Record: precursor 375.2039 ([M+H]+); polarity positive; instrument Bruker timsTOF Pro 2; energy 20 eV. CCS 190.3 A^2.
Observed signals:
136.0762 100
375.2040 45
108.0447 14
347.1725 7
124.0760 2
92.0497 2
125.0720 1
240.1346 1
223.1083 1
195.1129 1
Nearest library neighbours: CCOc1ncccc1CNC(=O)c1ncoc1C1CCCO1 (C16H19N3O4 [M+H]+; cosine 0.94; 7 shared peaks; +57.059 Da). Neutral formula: C19H26N4O4. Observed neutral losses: C2H4 (ethylene) to 347.1725. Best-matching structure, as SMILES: C(=O)(CN1C(=O)NC2(CCCCC2C)C1=O)NCc1cccnc1OCC.
